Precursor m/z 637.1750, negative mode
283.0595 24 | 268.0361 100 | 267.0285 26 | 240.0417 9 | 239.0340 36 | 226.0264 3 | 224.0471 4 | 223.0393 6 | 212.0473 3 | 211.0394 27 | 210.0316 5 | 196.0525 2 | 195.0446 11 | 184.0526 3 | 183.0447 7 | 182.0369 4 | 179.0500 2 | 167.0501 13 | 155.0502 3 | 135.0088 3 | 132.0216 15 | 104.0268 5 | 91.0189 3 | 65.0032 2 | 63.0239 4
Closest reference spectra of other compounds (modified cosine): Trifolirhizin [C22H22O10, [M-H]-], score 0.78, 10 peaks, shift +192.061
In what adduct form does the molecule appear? [M+HCOO]-
Neutral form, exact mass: 592.1792
Molecular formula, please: C28H32O14
Assign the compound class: Isoflavonoids / Isoflavonoid O-glycosides
Proposed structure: COc1ccc(-c2coc3cc(OC4OC(COC5OC(C)C(O)C(O)C5O)C(O)C(O)C4O)cc(O)c3c2=O)cc1
Which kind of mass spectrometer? Orbitrap ID-X, MSn scans merged into one pseudo-MS2
Energy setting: merged NCE 15/20/40/60
